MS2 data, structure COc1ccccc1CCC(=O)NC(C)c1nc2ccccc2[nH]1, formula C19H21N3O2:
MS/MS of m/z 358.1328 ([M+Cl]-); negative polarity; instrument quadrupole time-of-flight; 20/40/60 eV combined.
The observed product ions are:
{117.045, 54} <C7H5N2->
{131.062, 30} <C8H7N2->
{143.062, 85} <C9H7N2->
{144.045, 25} <C9H6NO->
{146.060, 37} <C9H8NO->
{160.088, 546} <C9H10N3->
{161.100, 25}
{322.155, 999} <C19H20N3O2->
